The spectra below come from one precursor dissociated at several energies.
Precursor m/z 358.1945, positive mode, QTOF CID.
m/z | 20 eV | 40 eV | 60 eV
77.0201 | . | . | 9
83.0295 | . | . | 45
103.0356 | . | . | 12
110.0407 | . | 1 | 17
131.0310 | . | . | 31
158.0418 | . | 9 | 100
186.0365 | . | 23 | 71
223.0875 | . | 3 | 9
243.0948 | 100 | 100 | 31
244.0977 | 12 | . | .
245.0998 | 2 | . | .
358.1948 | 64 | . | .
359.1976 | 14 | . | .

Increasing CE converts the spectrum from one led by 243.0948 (C11H13F2N2O2+) to one led by 158.0418 (C7H6F2NO+).
ADDUCT	[M+H]+
FRAGMENTS	243.0948 C11H13F2N2O2+; 186.0365 C8H6F2NO2+; 158.0418 C7H6F2NO+
FORMULA	C17H25F2N3O3
SMILES	CC1CN(CCN(C)C(=O)c2ccnc(OCC(F)F)c2)CC(C)O1
NAME	2-(2,2-difluoroethoxy)-N-{2-[(2R,6S)-2,6-dimethylmorpholin-4-yl]ethyl}-N-methylpyridine-4-carboxamide
